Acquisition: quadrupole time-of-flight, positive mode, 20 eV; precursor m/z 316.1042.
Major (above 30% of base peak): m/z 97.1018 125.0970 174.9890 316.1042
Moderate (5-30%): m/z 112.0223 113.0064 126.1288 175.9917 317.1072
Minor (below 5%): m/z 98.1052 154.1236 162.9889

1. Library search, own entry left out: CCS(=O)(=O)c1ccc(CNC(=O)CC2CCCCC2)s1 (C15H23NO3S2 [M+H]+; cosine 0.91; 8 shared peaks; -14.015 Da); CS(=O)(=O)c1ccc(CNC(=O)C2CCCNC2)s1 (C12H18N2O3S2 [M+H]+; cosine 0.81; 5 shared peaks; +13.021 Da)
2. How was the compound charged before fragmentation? [M+H]+
3. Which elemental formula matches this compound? C14H21NO3S2
4. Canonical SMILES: CC1CCC(C(=O)NCc2ccc(S(C)(=O)=O)s2)CC1
